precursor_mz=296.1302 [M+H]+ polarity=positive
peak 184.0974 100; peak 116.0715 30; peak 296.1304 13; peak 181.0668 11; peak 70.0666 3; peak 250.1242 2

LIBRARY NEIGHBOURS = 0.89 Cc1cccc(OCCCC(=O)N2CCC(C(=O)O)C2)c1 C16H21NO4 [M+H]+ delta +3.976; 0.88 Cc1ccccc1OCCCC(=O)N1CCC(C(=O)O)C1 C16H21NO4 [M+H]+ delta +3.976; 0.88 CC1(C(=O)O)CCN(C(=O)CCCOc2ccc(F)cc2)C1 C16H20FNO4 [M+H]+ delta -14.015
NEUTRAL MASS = 295.1220
FORMULA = C15H18FNO4
FRAGMENTS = 181.0668 C10H10FO2+, 116.0715 C5H10NO2+, 70.0666 C4H8N+
GROUPS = carboxylic acid, amide, benzene ring, pyrrolidine, aryl fluoride
SMILES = O=C(O)C1CCCN1C(=O)CCCOc1cccc(F)c1
INSTRUMENT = Bruker timsTOF Pro 2
COLLISION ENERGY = 20 eV
CCS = 168.2
